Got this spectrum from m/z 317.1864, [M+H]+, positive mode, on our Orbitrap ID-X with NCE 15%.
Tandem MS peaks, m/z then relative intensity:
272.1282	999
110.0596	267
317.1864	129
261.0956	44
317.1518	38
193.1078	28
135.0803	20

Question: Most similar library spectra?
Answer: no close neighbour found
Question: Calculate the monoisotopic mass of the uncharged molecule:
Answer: 316.1787
Question: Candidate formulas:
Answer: C11H24N8OS (-0.8 ppm), C18H24N2O3 (+1.4 ppm), C15H28ClF3O (+3.3 ppm), C8H25FN8O2S (-4.4 ppm); 15 CHNOPSFCl formulas within 5 ppm
Question: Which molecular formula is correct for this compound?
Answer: C18H24N2O3
Question: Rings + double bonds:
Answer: 8
Question: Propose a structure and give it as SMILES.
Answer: CCOc1ccc(CC(=O)NCC(c2ccco2)N(C)C)cc1
